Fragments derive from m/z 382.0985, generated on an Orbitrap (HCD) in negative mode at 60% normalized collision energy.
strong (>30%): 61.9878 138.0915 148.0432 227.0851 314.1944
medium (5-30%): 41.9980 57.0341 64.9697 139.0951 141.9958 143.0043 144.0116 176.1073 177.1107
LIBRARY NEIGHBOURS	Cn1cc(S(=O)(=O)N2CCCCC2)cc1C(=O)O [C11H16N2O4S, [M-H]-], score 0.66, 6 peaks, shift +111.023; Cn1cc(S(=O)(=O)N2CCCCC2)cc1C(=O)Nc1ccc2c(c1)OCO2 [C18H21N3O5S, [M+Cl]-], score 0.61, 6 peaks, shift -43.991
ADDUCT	[M+Cl]-
FORMULA	C17H21N3O3S
RDBE	9
SMILES	Cn1cc(S(=O)(=O)N2CCCCC2)cc1C(=O)Nc1ccccc1
NAME	1-METHYL-N-PHENYL-4-(PIPERIDINE-1-SULFONYL)-1H-PYRROLE-2-CARBOXAMIDE
